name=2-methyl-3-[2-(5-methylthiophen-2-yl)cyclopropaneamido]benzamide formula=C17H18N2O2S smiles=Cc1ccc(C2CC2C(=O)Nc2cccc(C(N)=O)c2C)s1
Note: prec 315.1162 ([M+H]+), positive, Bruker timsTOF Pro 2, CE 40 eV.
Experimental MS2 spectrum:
97.0107	14
103.0541	11
108.0813	10
111.0268	10
131.0490	12
132.0578	30
137.0423	100
144.0804	9
147.0271	22
150.0135	36
165.0376	39
172.0770	9
Collision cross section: 187.6
